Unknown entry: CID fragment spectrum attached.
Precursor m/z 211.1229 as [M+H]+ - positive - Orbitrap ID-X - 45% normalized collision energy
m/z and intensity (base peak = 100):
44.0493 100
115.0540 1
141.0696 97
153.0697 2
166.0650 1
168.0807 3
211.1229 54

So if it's [M+H]+, the molecule itself is 211.1229 - 1.0073 = 210.1156 Da.
With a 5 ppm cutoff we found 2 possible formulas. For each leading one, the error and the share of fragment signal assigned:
C14H14N2 -0.4 ppm, 100%
C6H18N4O2S +2.7 ppm, 99%
Candidate C14H14N2 preferred (-0.4 ppm, RDBE 9); candidates such as C6H18N4O2S achieve the same coverage only with more heteroatom kinds.
The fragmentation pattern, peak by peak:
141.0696 C11H9+, loss of C3H6N2
44.0493 C2H6N+, loss of C12H9N
Our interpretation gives naphazoline (C14H14N2): c1ccc2c(CC3=NCCN3)cccc2c1
Which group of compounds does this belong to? Benzenoids > Naphthalenes
